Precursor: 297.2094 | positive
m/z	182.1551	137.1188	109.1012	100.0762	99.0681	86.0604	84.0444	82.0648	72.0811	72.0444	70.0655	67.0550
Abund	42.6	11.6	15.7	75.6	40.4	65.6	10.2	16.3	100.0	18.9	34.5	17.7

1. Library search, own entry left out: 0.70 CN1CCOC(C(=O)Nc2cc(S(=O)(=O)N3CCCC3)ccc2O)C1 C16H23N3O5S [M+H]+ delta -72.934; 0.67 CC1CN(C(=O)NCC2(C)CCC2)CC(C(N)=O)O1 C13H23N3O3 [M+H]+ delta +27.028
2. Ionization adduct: [M+H]+
3. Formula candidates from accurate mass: C12H26F2N4O2 (-0.9 ppm), C15H25FN4O (+3.0 ppm), C14H30ClFN2O (-3.2 ppm), C8H22F2N10 (+8.2 ppm), C10H28N6O2S (+9.0 ppm); 11 CHNOPSFCl formulas within 10 ppm
4. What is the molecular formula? C15H25FN4O
5. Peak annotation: 182.1551 C11H20NO+, 100.0762 C5H10NO+, 86.0604 C4H8NO+, 82.0648 C5H8N+, 72.0811 C4H10N+, 72.0444 C3H6NO+, 70.0655 C4H8N+, 67.0550 C5H7+
6. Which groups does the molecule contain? tertiary amine; morpholine
7. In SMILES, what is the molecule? FCCn1ncnc1CN1CCOC(C2CCCCC2)C1
8. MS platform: Bruker timsTOF Pro 2
9. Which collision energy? 60 eV
10. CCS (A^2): 173.8
